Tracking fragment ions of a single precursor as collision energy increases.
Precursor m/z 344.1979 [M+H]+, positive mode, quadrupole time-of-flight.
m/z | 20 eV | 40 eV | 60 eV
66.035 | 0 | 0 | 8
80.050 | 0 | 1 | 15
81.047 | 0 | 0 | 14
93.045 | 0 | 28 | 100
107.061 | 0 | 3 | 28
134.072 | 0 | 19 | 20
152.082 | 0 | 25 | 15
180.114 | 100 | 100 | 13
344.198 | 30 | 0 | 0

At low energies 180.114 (C9H14N3O+) dominates the spectrum; 93.045 (C5H5N2+) does so at high energies.
FRAGMENTS: 180.114 C9H14N3O+; 152.082 C7H10N3O+; 134.072 C7H8N3+; 107.061 C6H7N2+; 93.045 C5H5N2+; 80.050 C5H6N+
FORMULA: C19H25N3O3
SMILES: CCOCc1nc(C)cc(N2CC3(CCOCC3)C2c2ccco2)n1
NAME: 2-[2-(ethoxymethyl)-6-methylpyrimidin-4-yl]-1-(furan-2-yl)-7-oxa-2-azaspiro[3.5]nonane
